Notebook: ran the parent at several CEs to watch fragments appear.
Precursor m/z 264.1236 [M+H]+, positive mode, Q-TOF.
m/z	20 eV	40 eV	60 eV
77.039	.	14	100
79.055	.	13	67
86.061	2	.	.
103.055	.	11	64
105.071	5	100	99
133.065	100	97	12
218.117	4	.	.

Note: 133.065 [C9H9O+] is the top peak at low CE, replaced by 77.039 [C6H5+] once the energy is high.
{"formula": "C14H17NO4", "smiles": "Cc1ccc(C(=O)NC2CCOC2C(=O)O)cc1C"}
